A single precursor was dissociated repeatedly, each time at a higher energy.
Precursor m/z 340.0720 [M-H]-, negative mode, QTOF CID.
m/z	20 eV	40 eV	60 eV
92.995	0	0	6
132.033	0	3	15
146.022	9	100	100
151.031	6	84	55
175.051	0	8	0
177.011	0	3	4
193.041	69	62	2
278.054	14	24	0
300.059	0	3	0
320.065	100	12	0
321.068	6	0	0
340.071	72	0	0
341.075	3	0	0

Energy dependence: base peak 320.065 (C15H9F3N3O2-) at low CE -> 146.022 (C6H3F3N-) at high CE.
Assign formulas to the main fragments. 320.065 C15H9F3N3O2-; 278.054 C13H7F3N3O-; 193.041 C9H6FN2O2-; 151.031 C7H4FN2O-; 146.022 C6H3F3N-; 132.033 C7H4N2O-
Neutral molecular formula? C15H11F4N3O2
Propose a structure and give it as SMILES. CC(=O)Nc1ccc(F)c(NC(=O)c2cccnc2C(F)(F)F)c1
